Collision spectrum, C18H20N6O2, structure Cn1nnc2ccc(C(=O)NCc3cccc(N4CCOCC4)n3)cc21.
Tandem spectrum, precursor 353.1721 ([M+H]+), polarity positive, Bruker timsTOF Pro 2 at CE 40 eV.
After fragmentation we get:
strong (>30%): 160.0513 [C8H6N3O+]
medium (5-30%): 78.0340 [C5H4N+] 104.0500 [C7H6N+] 132.0450 [C8H6NO+] 133.0766 [C8H9N2+] 177.1029 [C10H13N2O+]
weak (<5%): 77.0386 [C6H5+] 106.0655 120.0687 [C7H8N2+] 147.0926 [C9H11N2+] 353.1725 [C18H21N6O2+]
CCS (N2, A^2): 189.3
